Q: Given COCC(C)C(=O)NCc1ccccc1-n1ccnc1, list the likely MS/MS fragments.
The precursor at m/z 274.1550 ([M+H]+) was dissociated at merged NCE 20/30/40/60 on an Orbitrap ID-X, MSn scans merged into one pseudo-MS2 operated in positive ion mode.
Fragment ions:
strong (>30%): 157.0759 [C10H9N2+] 174.1026 [C10H12N3+] 130.0651 [C9H8N+]
medium (5-30%): 274.1553 [C15H20N3O2+] 103.0541 156.0681 [C10H8N2+] 131.0603 95.0491
weak (<5%): 73.0646 [C4H9O+] 224.1182 [C14H14N3+] 155.0603 [C10H7N2+] 116.0494 [C8H6N+] 118.0651 [C8H8N+] 45.0333 [C2H5O+] 104.0494 [C7H6N+]
